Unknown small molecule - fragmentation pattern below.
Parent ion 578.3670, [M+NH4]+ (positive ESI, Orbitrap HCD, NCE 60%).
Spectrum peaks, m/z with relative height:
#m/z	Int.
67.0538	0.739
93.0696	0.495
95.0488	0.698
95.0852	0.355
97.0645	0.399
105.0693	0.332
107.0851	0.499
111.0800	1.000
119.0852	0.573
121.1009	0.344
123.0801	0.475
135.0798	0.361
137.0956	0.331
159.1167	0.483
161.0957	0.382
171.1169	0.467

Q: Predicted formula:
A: C32H48O8
Q: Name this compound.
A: CUCURBITACIN Q1
Q: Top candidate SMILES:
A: CC(=O)OC(C)(C)C=CC(=O)C(C)(O)C1C(O)CC2(C)C3CC=C4C(CC(O)C(O)C4(C)C)C3(C)C(=O)CC12C
